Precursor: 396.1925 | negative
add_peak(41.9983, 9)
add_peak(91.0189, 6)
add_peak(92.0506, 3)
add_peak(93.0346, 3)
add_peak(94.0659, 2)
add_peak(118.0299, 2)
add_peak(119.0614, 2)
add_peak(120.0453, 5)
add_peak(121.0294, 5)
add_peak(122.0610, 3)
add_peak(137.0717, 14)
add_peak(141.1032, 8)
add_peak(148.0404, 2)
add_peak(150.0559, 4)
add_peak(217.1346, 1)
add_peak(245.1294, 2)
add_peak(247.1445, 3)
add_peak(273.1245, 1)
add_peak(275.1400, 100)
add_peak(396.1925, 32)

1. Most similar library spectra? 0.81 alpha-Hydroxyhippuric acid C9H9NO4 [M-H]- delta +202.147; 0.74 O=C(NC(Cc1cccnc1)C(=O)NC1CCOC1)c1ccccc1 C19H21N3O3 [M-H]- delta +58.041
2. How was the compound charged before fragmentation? [M-H]-
3. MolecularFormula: C22H27N3O4
4. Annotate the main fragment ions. 275.1400 C15H19N2O3-, 137.0717 C7H9N2O-, 41.9983 CNO-
5. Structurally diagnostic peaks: 41.9983 = cyanate
6. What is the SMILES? Cc1cc(C)c(C(=O)N2CCC(CC(=O)NCc3ccc4c(c3)OCO4)CC2)[nH]1
7. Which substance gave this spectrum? N-[(2H-1,3-BENZODIOXOL-5-YL)METHYL]-2-[1-(3,5-DIMETHYL-1H-PYRROLE-2-CARBONYL)PIPERIDIN-4-YL]ACETAMIDE
8. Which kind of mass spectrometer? Orbitrap ID-X, MSn scans merged into one pseudo-MS2
9. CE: merged NCE 20/40/45/60
